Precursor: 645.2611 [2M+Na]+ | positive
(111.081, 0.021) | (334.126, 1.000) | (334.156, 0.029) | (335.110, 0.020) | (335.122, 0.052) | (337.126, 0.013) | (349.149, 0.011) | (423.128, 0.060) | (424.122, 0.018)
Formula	C16H22FNO2S
Groups	amide, alcohol, thioether, benzene ring, aryl fluoride
Name	2-(3-fluorophenyl)-N-[(4-hydroxythian-4-yl)methyl]-2-methylpropanamide
Smiles	C1CSCCC1(O)CNC(=O)C(C)(C)c1cccc(F)c1
Instrument	Bruker timsTOF Pro 2
Collision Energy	40 eV
Ccs	246.0
